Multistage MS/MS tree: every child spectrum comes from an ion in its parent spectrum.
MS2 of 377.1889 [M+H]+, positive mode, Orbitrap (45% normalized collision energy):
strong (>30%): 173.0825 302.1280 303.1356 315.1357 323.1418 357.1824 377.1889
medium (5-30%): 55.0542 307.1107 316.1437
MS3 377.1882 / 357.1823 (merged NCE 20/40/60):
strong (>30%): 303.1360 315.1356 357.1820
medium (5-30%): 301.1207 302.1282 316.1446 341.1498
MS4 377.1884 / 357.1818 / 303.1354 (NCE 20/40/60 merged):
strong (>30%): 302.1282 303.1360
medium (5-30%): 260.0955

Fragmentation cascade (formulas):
C21H22FN6+, minus FH gives C21H21N6+, minus C4H6 gives C17H15N6+
What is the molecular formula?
C21H21FN6
Any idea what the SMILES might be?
Cc1c(F)c(Nc2ccc(-c3cn(C)cn3)cn2)cc2c1ncn2CC1CC1
